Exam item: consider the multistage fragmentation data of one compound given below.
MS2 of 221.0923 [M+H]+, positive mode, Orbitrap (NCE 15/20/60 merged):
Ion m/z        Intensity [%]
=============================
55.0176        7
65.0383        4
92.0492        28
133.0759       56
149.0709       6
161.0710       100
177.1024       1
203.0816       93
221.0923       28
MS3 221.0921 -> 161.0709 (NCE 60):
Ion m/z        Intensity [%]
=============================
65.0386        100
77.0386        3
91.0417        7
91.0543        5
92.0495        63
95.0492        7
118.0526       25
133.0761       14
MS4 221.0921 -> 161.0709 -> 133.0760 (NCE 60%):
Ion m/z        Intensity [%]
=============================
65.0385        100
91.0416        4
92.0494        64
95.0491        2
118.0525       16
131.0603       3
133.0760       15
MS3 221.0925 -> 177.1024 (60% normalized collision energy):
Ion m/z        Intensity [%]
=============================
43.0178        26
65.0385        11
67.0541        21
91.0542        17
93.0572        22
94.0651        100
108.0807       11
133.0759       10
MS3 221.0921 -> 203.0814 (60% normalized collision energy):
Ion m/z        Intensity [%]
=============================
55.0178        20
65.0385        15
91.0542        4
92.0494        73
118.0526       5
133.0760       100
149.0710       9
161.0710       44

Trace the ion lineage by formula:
C11H13N2O3+ -(C2H4O2)-> C9H9N2O+ -(CO)-> C8H9N2+
C11H13N2O3+ -(CO2)-> C10H13N2O+
C11H13N2O3+ -(H2O)-> C11H11N2O2+
Molecular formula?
C11H12N2O3
Canonical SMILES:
c12ccccc1n(CCC(=O)O)c(=O)n2C
